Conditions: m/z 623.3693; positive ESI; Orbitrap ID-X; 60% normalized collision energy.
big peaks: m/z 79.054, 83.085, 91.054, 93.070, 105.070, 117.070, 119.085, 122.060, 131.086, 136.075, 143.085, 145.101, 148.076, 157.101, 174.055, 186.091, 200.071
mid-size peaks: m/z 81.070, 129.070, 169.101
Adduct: [M+H]+
Formula: C36H50N2O7
Np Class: Polyketides / Macrolides
Name: Trienomycin A
Smiles: COC1C=CC=CC=CCC(OC(=O)C(C)NC(=O)C2CCCCC2)C(C)C(O)C(C)=CCCc2cc(O)cc(c2)NC(=O)C1
Main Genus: Streptomyces
